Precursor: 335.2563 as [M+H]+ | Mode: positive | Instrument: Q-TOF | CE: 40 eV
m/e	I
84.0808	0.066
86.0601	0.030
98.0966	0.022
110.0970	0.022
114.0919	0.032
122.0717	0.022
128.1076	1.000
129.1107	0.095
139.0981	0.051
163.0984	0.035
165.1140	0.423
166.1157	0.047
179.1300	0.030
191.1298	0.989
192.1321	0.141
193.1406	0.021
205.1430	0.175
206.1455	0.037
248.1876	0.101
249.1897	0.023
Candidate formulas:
C14H31FN6O2 (-0.7 ppm), C17H30N6O (+2.7 ppm), C16H35ClN4O (-2.7 ppm), C17H38N2S2 (+4.1 ppm), C19H36F2S (-4.7 ppm); 13 CHNOPSFCl formulas within 10 ppm
What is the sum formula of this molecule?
C17H30N6O
Structure, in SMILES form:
CC(CN1CCOCC1)N1CCN(c2ccnc(N(C)C)n2)CC1
Assigned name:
N,N-dimethyl-4-{4-[1-(morpholin-4-yl)propan-2-yl]piperazin-1-yl}pyrimidin-2-amine
